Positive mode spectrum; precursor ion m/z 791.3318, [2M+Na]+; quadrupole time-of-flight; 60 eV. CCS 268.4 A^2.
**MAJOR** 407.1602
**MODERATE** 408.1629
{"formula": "C19H21FN6O2"}
